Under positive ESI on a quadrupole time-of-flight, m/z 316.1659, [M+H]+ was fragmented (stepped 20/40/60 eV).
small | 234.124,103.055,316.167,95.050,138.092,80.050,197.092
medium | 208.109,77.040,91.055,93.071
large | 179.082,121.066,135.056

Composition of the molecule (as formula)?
C17H21N3O3
Structure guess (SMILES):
CC1Cc2c(C(=O)N3CCCc4occc4C3)n[nH]c2C(C)O1
